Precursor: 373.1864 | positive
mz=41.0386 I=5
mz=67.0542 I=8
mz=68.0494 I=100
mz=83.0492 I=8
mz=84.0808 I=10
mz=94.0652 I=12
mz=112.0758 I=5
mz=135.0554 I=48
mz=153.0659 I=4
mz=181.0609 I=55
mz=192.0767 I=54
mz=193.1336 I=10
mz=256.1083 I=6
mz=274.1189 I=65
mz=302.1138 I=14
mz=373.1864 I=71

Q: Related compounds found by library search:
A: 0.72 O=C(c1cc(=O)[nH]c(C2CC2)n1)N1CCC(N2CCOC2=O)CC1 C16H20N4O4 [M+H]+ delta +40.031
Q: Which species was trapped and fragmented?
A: [M+H]+
Q: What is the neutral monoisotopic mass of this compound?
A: 372.1798
Q: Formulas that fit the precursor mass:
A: C16H28ClF3N2O2 (0.0 ppm), C19H24N4O4 (-1.7 ppm), C10H23F3N10S (+3.0 ppm), C14H27F3N4O2S (-4.2 ppm); 36 CHNOPSFCl formulas within 5 ppm
Q: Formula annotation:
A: C19H24N4O4
Q: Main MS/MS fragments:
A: 274.1189 C14H16N3O3+, 181.0609 C8H9N2O3+, 68.0494 C4H6N+
Q: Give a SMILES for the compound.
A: O=C(c1cc(=O)[nH]c(C2CC2)n1)N1CC2COCC2(C(=O)N2CCCC2)C1
Q: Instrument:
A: Orbitrap ID-X, MSn scans merged into one pseudo-MS2
Q: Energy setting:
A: stepped or merged NCE 20/40/45/60
